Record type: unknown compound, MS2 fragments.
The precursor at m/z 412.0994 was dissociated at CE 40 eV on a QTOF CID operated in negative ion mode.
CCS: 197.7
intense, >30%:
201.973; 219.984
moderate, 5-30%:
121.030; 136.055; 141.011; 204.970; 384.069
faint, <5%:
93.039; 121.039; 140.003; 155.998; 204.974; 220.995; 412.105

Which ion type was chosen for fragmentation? [M-H]-. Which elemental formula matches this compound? C19H24ClNO5S. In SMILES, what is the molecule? COc1cc(CCNS(=O)(=O)c2cc(Cl)c(C)cc2OCC)ccc1OC.
